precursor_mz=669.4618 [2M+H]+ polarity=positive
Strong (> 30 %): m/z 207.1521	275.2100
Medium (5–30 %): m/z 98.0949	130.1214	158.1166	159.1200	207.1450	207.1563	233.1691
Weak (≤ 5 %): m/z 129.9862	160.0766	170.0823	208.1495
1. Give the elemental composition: C19H30N2O3
2. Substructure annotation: ester; amide; methoxy; secondary amine; benzene ring
3. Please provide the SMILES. COC(=O)C(NCC(=O)Nc1c(C)cccc1C(C)C)C(C)(C)C
4. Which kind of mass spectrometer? Bruker timsTOF Pro 2
5. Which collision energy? 60 eV
